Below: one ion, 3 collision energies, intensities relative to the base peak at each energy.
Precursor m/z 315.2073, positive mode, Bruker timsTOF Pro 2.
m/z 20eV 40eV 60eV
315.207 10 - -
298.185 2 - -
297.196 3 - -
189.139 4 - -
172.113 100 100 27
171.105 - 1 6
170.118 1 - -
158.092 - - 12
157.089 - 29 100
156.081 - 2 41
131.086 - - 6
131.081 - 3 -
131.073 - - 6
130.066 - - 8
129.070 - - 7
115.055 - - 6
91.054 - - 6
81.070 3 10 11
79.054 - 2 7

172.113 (C12H14N+) dominates at low energy and 157.089 (C11H11N+) at high energy.
1. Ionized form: [M+H]+
2. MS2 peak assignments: 172.113 C12H14N+, 157.089 C11H11N+, 156.081 C11H10N+, 81.070 C6H9+
3. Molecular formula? C19H26N2O2
4. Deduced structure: Cc1ccc2c(CCNC(=O)C3CCC(O)CC3)cn(C)c2c1
5. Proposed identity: N-[2-(1,6-dimethyl-1H-indol-3-yl)ethyl]-4-hydroxycyclohexane-1-carboxamide
